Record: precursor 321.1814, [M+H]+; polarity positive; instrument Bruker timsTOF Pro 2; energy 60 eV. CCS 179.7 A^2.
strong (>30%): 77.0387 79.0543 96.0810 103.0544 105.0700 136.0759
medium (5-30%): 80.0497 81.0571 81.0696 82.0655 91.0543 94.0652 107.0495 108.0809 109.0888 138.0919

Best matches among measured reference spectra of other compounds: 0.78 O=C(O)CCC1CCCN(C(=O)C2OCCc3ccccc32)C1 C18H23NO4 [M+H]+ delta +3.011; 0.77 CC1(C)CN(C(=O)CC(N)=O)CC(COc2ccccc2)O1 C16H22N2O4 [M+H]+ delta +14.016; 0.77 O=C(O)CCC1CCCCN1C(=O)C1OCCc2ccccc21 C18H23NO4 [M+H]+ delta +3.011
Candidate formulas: C17H24N2O4 (+1.6 ppm), C20H23F3 (-3.3 ppm), C15H21FN6O (-6.1 ppm), C8H23F3N8S (+7.1 ppm), C15H23F3N2O2 (+9.2 ppm); 27 CHNOPSFCl formulas within 10 ppm
Which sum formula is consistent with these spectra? C17H24N2O4
Peak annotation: 105.0700 C8H9+; 96.0810 C6H10N+; 79.0543 C6H7+
Candidate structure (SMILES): C1CCN(C(=O)COc2ccc(CC)cc2)CC1(O)CC(N)=O
